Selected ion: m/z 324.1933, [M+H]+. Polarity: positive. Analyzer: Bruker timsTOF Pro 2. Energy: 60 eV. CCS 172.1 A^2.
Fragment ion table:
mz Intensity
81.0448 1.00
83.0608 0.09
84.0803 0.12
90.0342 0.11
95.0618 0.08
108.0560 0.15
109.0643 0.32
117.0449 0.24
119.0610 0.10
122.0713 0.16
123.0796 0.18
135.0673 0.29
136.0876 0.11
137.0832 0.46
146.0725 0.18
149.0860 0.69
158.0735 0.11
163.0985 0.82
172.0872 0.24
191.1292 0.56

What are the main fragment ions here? 191.1292 C10H15N4+, 172.0872 C10H10N3+, 163.0985 C8H11N4+, 137.0832 C6H9N4+, 135.0673 C6H7N4+, 117.0449 C7H5N2+, 109.0643 C5H7N3+, 81.0448 C4H5N2+. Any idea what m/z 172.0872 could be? C10H10N3+. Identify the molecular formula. C17H21N7. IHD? 11. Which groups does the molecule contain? aniline nitrogen, nitrile, pyridine, pyrrolidine, pyrimidine. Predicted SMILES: CNc1cc(N2CCCC2CNc2cc(C#N)cc(C)n2)ncn1.
